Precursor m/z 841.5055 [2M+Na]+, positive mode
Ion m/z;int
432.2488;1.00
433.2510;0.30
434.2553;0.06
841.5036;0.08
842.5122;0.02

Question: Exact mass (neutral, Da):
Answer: 409.2577
Question: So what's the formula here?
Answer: C21H35N3O5
Question: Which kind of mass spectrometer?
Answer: Bruker timsTOF Pro 2
Question: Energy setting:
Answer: 20 eV
Question: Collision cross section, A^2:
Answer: 281.9
